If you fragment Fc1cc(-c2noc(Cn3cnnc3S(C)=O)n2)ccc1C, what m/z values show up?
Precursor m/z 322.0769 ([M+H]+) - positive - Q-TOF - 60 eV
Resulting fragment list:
71.991 (35) / 75.986 (92) / 83.030 (339) / 84.986 (36) / 89.039 (37) / 97.045 (37) / 102.997 (233) / 109.045 (999) / 122.041 (25) / 134.041 (27) / 135.049 (31) / 136.054 (73) / 137.053 (28) / 149.051 (73) / 151.067 (22) / 163.067 (154)
CCS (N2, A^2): 181.8
